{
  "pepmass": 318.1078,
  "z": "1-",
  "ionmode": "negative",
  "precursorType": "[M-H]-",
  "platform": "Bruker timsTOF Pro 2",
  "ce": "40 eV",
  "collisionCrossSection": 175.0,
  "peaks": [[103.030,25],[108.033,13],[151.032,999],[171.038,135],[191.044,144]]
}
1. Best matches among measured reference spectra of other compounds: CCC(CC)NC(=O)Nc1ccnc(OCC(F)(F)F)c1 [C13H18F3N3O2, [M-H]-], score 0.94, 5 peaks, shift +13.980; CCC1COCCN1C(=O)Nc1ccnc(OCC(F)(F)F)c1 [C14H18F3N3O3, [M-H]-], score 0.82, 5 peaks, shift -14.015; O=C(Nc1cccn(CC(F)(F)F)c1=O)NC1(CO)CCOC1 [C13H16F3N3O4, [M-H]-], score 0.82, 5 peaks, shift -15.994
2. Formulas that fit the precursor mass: C15H20ClF2NO2 (0.0 ppm), C16H18FN3OS (-1.2 ppm), C13H16F3N3O3 (+2.2 ppm), C11H24F2NO3PS (-10.0 ppm); 49 CHNOPSFCl formulas within 10 ppm
3. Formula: C13H16F3N3O3
4. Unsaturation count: 6
5. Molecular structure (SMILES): CC1(NC(=O)Nc2ccnc(OCC(F)(F)F)c2)CCOC1
